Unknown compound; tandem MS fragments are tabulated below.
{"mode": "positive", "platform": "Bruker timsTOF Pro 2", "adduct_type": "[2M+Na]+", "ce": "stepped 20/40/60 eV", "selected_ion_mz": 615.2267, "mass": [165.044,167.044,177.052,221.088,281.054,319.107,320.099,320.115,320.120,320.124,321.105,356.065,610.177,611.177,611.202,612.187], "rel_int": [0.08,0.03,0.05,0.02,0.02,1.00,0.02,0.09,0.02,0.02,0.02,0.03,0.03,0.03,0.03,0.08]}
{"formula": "C14H20N2O3S", "smiles": "Cc1nc(CN(C)C(=O)C2CCCC(C(=O)O)C2)cs1"}
